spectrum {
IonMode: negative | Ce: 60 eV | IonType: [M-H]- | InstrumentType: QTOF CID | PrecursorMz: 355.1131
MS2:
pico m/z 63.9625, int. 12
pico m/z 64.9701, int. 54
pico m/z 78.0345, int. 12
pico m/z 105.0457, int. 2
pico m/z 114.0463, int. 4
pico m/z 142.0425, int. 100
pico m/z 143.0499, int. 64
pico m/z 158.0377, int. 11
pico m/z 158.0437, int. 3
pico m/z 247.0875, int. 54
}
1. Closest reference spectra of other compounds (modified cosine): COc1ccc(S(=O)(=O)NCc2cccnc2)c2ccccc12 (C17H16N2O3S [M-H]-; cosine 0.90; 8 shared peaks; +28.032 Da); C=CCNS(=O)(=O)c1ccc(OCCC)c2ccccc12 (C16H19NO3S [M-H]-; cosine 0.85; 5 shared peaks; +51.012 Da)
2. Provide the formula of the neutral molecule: C19H20N2O3S
3. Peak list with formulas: 142.0425 C10H6O-; 114.0463 C9H6-; 78.0345 C5H4N-; 64.9701 HO2S-; 63.9625 O2S-
4. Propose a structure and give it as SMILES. O(CCC)c1ccc(S(=O)(=O)NCc2cccnc2)c2ccccc12
